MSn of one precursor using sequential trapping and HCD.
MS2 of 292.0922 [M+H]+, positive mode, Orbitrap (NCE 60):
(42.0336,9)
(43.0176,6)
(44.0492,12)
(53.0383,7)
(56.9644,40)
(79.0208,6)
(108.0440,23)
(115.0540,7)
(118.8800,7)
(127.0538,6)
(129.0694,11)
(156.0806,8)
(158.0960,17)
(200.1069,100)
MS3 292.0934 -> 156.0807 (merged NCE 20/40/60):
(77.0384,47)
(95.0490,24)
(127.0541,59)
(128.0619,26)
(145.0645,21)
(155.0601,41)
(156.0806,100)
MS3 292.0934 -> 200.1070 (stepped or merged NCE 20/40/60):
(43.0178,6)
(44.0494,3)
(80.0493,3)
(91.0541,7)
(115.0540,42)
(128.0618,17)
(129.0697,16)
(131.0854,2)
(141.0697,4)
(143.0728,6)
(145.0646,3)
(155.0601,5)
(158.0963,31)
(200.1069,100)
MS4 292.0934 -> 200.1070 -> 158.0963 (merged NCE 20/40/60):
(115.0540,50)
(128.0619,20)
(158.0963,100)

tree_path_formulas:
C13H14N3O5+ -(N2O4)-> C13H14NO+ -(C2H2O)-> C11H12N+
Empirical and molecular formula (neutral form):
C13H13N3O5
Translate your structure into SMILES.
CC(=O)N1CC2CC(C1)c1cc([N+](=O)[O-])c([N+](=O)[O-])cc12
